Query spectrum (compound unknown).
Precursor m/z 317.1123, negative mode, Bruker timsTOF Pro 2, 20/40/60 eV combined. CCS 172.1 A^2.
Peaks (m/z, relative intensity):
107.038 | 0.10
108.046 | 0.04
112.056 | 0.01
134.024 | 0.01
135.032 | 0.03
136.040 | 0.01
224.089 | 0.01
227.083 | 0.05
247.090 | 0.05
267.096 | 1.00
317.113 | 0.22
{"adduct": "[M-H]-", "neutral_mass": "318.1191", "formula": "C14H17F3N2O3", "smiles": "Cc1cc(=O)[nH]cc1C(=O)N1CCC(CO)(C(F)(F)F)CC1"}
